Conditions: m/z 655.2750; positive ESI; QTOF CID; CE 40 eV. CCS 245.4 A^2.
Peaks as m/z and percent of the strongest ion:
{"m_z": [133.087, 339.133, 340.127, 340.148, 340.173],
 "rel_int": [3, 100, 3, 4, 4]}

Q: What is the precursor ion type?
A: [2M+Na]+
Q: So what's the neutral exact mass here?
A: 316.1423
Q: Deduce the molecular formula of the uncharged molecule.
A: C17H20N2O4
Q: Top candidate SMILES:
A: CCC1CN(C(=O)COCc2cc(C)on2)c2ccccc2O1
